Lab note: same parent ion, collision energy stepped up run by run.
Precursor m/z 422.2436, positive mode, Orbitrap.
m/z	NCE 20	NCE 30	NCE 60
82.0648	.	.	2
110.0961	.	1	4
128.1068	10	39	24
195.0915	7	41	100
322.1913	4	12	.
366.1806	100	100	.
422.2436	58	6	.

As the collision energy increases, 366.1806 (C21H24N3O3+) gives way to 195.0915 (C13H11N2+) as the dominant ion.
- Determine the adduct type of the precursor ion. [M+H]+
- What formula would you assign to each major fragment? 366.1806 C21H24N3O3+; 322.1913 C20H24N3O+; 195.0915 C13H11N2+; 128.1068 C7H14NO+
- State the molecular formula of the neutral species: C25H31N3O3
- Structure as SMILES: CC(C)(C)OC(=O)N1CCC(C(CO)n2c(-c3ccccc3)nc3ccccc32)CC1
